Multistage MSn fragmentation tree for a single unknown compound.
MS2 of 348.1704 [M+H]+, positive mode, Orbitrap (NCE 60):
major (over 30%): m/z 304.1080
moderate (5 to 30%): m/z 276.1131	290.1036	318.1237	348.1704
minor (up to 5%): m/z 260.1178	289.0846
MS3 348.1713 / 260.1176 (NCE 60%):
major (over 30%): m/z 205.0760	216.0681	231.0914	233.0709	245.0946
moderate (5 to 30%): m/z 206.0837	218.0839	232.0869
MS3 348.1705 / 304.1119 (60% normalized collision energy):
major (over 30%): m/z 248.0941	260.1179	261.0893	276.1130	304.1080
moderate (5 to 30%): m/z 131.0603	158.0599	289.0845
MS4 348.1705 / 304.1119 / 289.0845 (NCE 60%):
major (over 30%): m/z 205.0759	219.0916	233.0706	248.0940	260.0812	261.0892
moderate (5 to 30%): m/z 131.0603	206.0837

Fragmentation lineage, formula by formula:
C21H22N3O2+, minus C4H8O2 gives C17H14N3+
Formula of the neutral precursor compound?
C21H21N3O2
Chemical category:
Phenylpropanoids and polyketides > Coumarins and derivatives
Title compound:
Coumarin 30
Tentative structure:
CCN(CC)c1ccc2cc(-c3nc4ccccc4n3C)c(=O)oc2c1
